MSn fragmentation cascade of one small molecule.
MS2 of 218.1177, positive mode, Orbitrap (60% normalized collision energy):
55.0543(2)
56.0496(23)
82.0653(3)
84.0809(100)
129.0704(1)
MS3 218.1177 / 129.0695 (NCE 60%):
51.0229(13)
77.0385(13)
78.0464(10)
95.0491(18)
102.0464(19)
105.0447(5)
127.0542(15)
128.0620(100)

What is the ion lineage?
C13H16NO2+, minus C3H7NO2 gives C10H9+
ADDUCT	[M+H]+
FORMULA	C13H15NO2
CLASS	Organoheterocyclic compounds > Indolizidines
NP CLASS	Alkaloids / Lysine alkaloids / Quinolizidine alkaloids
SMILES	O=C1C=C2C=CC3CC2(O1)C1CCCCN31
NAME	Securinine
